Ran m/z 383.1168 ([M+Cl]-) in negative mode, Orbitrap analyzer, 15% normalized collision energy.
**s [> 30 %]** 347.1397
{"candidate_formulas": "C21H20N2O3 (0.0 ppm), C18H24ClF3O (+1.8 ppm), C11H26F2N4O2S2 (+2.5 ppm); 31 CHNOPSFCl formulas within 5 ppm", "formula": "C21H20N2O3", "neutral_losses": "ClH (hydrogen chloride) to 347.1397", "smiles": "CCC(C(=O)Nc1ccccc1NC(=O)c1ccco1)c1ccccc1"}
